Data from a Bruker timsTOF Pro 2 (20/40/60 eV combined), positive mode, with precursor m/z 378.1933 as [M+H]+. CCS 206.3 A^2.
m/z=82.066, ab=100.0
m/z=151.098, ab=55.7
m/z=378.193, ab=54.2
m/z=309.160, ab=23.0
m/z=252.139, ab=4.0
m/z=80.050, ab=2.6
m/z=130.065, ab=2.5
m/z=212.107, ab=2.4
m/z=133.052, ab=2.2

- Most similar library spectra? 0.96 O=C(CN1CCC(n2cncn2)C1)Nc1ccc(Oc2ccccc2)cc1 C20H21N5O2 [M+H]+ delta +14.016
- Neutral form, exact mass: 377.1852
- Formula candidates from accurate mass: C21H23N5O2 (+2.2 ppm), C18H27ClF3N3 (+3.9 ppm), C12H29ClFN5O5 (+5.0 ppm); 60 CHNOPSFCl formulas within 10 ppm
- What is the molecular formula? C21H23N5O2
- Peak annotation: 309.160 C19H21N2O2+; 151.098 C7H11N4+; 82.066 C5H8N+
- Groups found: amide; tertiary amine; benzene ring; pyrrolidine
- In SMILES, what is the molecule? Cc1cccc(Oc2ccc(NC(=O)CN3CCC(n4cncn4)C3)cc2)c1
